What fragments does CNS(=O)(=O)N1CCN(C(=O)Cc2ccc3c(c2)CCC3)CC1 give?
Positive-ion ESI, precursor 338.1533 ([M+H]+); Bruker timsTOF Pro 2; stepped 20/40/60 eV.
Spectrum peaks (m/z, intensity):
0-5%: [115.0547 [C9H7+] / 149.0384]
5-30%: [91.0549 [C7H7+] / 116.0624 [C9H8+] / 129.0701 [C10H9+] / 180.0806 [C13H10N+] / 245.1654 [C15H21N2O+] / 338.1539 [C16H24N3O3S+]]
30-100%: [87.0923 [C4H11N2+] / 131.0860 [C10H11+]]
Collision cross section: 181.1
